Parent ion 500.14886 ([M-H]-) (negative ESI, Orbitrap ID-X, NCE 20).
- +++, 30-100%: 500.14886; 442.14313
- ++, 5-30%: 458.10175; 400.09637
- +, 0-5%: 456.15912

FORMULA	C24H27N3O7S
GROUPS	carboxylic acid; aniline nitrogen; sulfonamide; benzene ring; piperazine
NAME	Asapiprant
SMILES	C(Oc1cc(N2CCN(S(=O)(=O)c3ccc(OC(C)C)cc3)CC2)ccc1-c1ncco1)C(=O)O
